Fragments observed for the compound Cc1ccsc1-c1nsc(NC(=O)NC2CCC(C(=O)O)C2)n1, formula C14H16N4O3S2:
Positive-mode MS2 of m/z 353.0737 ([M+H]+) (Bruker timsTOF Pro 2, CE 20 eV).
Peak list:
{130.087, 13} [C6H12NO2+]  {198.017, 100} [C7H8N3S2+]  {223.996, 13} [C8H6N3OS2+]  {353.074, 32} [C14H17N4O3S2+]
